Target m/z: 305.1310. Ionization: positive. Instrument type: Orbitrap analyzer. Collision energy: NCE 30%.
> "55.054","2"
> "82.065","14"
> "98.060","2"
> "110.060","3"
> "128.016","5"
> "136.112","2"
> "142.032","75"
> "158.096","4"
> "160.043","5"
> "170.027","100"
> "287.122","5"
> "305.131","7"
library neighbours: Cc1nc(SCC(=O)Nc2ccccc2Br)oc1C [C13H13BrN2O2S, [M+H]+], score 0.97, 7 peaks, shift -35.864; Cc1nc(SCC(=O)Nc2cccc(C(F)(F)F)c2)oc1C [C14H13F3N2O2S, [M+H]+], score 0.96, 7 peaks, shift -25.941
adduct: [M+H]+
candidate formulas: C11H20F4N2OS (+1.6 ppm), C9H23ClFN4O2P (+2.0 ppm), C9H17FN8OS (+2.4 ppm), C16H20N2O2S (-2.7 ppm), C14H14F2N6 (-3.5 ppm); 23 CHNOPSFCl formulas within 5 ppm
formula: C16H20N2O2S
fragments: 287.122 C16H19N2OS+, 170.027 C7H8NO2S+, 158.096 C11H12N+, 142.032 C6H8NOS+, 128.016 C5H6NOS+
smiles: c1(C)cccc(CC)c1NC(=O)CSc1nc(C)c(C)o1
